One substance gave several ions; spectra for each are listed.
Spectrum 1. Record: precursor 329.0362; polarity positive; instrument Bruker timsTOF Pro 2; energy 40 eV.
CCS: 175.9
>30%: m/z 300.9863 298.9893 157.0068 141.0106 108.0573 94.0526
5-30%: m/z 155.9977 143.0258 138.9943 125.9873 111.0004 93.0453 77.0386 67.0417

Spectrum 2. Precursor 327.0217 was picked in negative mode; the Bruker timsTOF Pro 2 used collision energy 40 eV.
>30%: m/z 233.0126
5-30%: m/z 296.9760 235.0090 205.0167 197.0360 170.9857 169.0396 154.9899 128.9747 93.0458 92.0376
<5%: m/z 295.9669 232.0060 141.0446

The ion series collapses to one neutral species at 328.0289 from 329.0362 as [M+H]+, 328.0290 from 327.0217 as [M-H]-.
Formula	C13H13ClN2O4S
Fragments	from the [M+H]+ precursor, 298.9893 C11H8ClN2O4S+, 157.0068 C5H5N2O2S+, 141.0106 C7H6ClO+, 94.0526 C5H6N2+, 93.0453 C5H5N2+
Smiles	O=S(=O)(Nc1ccncc1)c1cc(OC)c(Cl)cc1OC
